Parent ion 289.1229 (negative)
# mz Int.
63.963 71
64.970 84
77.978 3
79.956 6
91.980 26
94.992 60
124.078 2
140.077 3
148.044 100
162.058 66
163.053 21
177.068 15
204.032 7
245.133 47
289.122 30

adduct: [M-H]-
neutral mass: 290.1300
formula: C12H22N2O4S
fragments: 245.133 C11H21N2O2S-, 163.053 C5H11N2O2S-, 162.058 C6H12NO2S-, 148.044 C5H10NO2S-, 94.992 H3N2O2S-, 91.980 CH2NO2S-, 64.970 HO2S-, 63.963 O2S-
neutral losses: CO2 (carbon dioxide) to 245.133
groups: carboxylic acid; sulfonamide; piperidine; pyrrolidine
smiles: CC1CN(S(=O)(=O)N2CCCC2C)CCC1C(=O)O
instrument: Bruker timsTOF Pro 2
collision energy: 40 eV
ccs: 167.3
